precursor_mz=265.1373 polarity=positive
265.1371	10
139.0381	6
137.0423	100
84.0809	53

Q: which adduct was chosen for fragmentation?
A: [M+H]+
Q: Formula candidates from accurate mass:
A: C14H20N2OS (+1.5 ppm), C13H22ClFO2 (+3.0 ppm), C11H18F2N2O3 (+5.6 ppm), C10H20N2O6 (-8.0 ppm), C16H18F2O (-9.6 ppm); 17 CHNOPSFCl formulas within 10 ppm
Q: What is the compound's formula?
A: C14H20N2OS
Q: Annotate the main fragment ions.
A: 137.0423 C8H9S+, 84.0809 C5H10N+
Q: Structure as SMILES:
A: CSc1ccc(CNC(=O)C2CCCCN2)cc1
Q: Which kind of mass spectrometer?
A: Bruker timsTOF Pro 2
Q: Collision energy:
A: 20 eV
Q: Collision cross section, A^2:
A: 172.6
